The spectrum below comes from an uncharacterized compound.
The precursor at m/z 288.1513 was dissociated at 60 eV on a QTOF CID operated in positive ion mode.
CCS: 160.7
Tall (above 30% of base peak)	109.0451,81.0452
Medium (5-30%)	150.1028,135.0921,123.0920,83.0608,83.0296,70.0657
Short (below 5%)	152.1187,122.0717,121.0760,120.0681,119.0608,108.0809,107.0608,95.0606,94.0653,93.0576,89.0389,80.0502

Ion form [M+H]+; neutral M computed as 288.1513 - 1.0073 = 287.1440.
My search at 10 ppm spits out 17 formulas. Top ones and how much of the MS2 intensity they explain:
C13H19F2N3O2 -1.8 ppm, 100%
C16H18FN3O +2.2 ppm, 100%
C9H15F2N9 +7.6 ppm, 100%
Spectrum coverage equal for C16H18FN3O and C9H15F2N9. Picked C16H18FN3O, +2.2 ppm, RDBE 9.
The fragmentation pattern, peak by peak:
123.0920 C7H11N2+, loss of C9H8FNO
109.0451 C7H6F+, loss of C9H13N3O; fluorobenzyl
83.0608 C4H7N2+, loss of C12H12FNO
81.0452 C4H5N2+, loss of C12H14FNO
70.0657 C4H8N+, loss of C12H11FN2O
ID: O=C(Cc1cccc(F)c1)N1CCCC(c2ccn[nH]2)C1  FORMULA: C16H18FN3O
